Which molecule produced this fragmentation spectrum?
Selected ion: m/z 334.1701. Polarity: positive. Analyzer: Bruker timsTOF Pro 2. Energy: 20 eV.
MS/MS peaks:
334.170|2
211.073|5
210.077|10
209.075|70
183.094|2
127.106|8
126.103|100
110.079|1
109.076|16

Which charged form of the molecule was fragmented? [M+H]+. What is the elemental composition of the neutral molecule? C16H23N5OS. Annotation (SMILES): CCC1CCc2nc(NC(=O)NCCc3ccn(C)n3)sc2C1. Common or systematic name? 3-(6-ethyl-4,5,6,7-tetrahydro-1,3-benzothiazol-2-yl)-1-[2-(1-methyl-1H-pyrazol-3-yl)ethyl]urea.
